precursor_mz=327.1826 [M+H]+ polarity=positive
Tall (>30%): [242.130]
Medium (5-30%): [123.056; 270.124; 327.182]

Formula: C18H22N4O2
Precursor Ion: C18H23N4O2+
Fragments: 270.124 C15H16N3O2+, 242.130 C14H16N3O+, 123.056 C6H7N2O+
Rdbe: 10
Smiles: n1c(C)cc(C(=O)NC(Cc2ccccc2)C(=O)NC2CC2)n1C
Instrument: Bruker timsTOF Pro 2
Collision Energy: 20 eV
Ccs: 186.3
